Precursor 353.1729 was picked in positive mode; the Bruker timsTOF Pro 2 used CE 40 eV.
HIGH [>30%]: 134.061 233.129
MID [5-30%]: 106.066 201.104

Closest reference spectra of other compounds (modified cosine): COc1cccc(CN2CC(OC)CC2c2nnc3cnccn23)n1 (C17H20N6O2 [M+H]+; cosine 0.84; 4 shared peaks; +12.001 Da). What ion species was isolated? [M+H]+. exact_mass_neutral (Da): 352.1648. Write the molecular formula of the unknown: C18H20N6O2. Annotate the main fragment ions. 233.129 C13H17N2O2+; 201.104 C12H13N2O+; 134.061 C8H8NO+; 106.066 C7H8N+. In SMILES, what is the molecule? COC1CC(c2nnc3cnccn23)N(Cc2ccc(C(N)=O)cc2)C1. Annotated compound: 4-{[(2S,4R)-4-methoxy-2-{[1,2,4]triazolo[4,3-a]pyrazin-3-yl}pyrrolidin-1-yl]methyl}benzamide.
